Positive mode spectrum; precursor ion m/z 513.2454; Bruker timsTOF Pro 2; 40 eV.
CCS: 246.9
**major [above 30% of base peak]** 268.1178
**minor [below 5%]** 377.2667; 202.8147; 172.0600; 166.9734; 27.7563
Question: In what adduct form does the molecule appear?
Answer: [2M+Na]+
Question: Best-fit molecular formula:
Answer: C12H15N5O
Question: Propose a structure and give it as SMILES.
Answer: OCC1C=CC(Nc2cc(C)nc3ncnn23)C1
Question: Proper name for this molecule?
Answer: [(1R,4S)-4-({5-methyl-[1,2,4]triazolo[1,5-a]pyrimidin-7-yl}amino)cyclopent-2-en-1-yl]methanol
